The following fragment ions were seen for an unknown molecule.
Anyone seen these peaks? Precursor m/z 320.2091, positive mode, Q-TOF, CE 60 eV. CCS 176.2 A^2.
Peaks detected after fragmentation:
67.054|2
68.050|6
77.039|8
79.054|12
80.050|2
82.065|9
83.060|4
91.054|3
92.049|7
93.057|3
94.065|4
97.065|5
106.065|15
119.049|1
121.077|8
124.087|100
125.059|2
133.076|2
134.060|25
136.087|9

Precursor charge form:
[M+H]+
Neutral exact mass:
319.2008
Report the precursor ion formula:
C16H26N5O2+
Q: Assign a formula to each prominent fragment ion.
136.087 C7H10N3+; 134.060 C8H8NO+; 124.087 C6H10N3+; 106.065 C7H8N+; 79.054 C6H7+
Deduce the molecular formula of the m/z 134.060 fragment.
C8H8NO+
What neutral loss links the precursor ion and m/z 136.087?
C9H16N2O2
What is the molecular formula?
C16H25N5O2
What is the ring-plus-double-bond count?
7
Substructures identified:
amide, secondary amine, pyrrolidine
Inferred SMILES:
CN(Cc1nnc(C2CC2)n1C)C(=O)C12CNCC1CCOC2
